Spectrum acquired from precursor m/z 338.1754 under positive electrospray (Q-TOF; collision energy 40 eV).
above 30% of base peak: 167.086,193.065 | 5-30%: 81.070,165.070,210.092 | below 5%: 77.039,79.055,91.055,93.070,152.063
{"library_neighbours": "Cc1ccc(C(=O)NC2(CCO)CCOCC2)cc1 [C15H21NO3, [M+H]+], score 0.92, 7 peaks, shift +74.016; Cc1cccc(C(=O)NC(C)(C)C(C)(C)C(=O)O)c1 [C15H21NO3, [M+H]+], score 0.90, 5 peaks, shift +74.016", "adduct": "[M+H]+", "neutral_mass": "337.1678", "formula": "C21H23NO3", "fragments": "210.092 C14H12NO+; 193.065 C14H9O+; 167.086 C13H11+; 165.070 C13H9+; 93.070 C7H9+; 91.055 C7H7+; 81.070 C6H9+; 77.039 C6H5+", "diagnostic_ions": "91.055 = benzyl/tropylium; 77.039 = phenyl", "smiles": "O=C(NC1(CCO)CCOCC1)c1ccc2c(c1)Cc1ccccc1-2"}
